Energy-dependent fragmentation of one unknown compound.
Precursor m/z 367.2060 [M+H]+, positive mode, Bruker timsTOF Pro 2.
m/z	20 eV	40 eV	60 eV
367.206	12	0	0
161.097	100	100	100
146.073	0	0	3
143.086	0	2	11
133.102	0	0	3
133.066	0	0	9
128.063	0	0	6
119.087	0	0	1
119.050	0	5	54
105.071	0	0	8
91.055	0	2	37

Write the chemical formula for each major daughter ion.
161.097 C11H13O+; 143.086 C11H11+; 119.050 C8H7O+; 91.055 C7H7+
Identify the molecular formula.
C19H30N2O3S
Give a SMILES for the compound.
CC1(C)Cc2cc(CNC3CCN(CCS(C)(=O)=O)CC3)ccc2O1
